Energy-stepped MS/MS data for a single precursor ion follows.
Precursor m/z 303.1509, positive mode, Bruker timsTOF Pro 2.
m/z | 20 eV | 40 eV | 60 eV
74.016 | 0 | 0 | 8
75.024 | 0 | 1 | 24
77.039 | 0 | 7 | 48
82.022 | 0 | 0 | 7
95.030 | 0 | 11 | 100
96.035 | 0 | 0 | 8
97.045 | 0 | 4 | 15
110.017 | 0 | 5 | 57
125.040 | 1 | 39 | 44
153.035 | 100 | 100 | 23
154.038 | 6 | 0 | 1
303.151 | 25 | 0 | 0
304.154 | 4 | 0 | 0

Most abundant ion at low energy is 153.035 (C8H6FO2+); at high energy it is 95.030 (C6H4F+).
PRECURSOR_TYPE: [M+H]+. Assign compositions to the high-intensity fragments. 153.035 C8H6FO2+; 125.040 C7H6FO+; 110.017 C6H3FO+; 97.045 C6H6F+; 95.030 C6H4F+. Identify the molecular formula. C17H19FN2O2. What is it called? N-[2-(dimethylamino)phenyl]-4-fluoro-3-methoxy-N-methylbenzamide. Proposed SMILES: COc1cc(C(=O)N(C)c2ccccc2N(C)C)ccc1F.
